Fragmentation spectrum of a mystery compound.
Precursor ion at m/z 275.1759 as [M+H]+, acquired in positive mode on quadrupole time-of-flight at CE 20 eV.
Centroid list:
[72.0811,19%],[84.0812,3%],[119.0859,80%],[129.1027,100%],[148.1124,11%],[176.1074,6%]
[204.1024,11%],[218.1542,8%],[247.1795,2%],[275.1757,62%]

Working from [M+H]+: M = 275.1759 - 1.0073 = 274.1686 Da.
With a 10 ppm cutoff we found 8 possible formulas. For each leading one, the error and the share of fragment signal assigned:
C16H22N2O2 +1.8 ppm, 99%
C13H23FN2O3 -2.4 ppm, 51%
C9H19FN8O +7.4 ppm, 95%
The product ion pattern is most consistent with C16H22N2O2 (mass error +1.8 ppm, RDBE 7).
Fragment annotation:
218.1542 C14H20NO+, loss of C2H3NO
204.1024 C12H14NO2+, loss of C4H9N
176.1074 C11H14NO+, loss of C5H9NO
148.1124 C10H14N+, loss of C6H9NO2
129.1027 C6H13N2O+, loss of C10H10O
119.0859 C9H11+, loss of C7H12N2O2
72.0811 C4H10N+, loss of C12H13NO2
Structure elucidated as c1ccc(C(C)C(=O)N2CC(=O)NCC2(C)C)c(C)c1; its formula is C16H22N2O2.
Chiral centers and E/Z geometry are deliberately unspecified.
